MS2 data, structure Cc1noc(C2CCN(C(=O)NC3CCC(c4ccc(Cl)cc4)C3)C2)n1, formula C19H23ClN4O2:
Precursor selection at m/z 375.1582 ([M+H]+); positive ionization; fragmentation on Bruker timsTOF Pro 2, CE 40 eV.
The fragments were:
180.0771	39	C8H10N3O2+
179.0628	2	C11H12Cl+
154.0978	100	C7H12N3O+
151.0506	4	C7H7N2O2+
137.0716	5	C7H9N2O+
125.0713	73	C6H9N2O+
125.0159	14	C7H6Cl+
98.0607	27	C5H8NO+
97.0767	10	C5H9N2+
96.0452	2	C5H6NO+
83.0248	5	C3H3N2O+
81.0342	4	C5H5O+
80.0503	3	C5H6N+
70.0660	12	C4H8N+
69.0343	3	C4H5O+
68.0502	2	C4H6N+
Ion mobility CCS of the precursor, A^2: 196.8
